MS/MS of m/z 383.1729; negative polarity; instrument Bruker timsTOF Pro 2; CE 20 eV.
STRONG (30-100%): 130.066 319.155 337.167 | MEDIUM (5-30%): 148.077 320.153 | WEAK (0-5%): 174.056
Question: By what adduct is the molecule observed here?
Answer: [M+HCOO]-
Question: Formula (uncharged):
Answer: C19H22N4O2
Question: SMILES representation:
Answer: O=C(NC1CCN(c2ccccn2)C1)NC1c2ccccc2CC1O
